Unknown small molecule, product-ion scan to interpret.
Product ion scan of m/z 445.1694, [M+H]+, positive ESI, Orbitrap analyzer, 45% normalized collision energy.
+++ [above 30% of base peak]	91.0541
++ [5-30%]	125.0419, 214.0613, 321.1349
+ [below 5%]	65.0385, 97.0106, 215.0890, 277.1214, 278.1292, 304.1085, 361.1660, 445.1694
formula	C25H24N4O2S
smiles	CCC(NC(=O)c1ccc2c(c1)nc1n2CCN(Cc2ccccc2)C1=O)c1cccs1
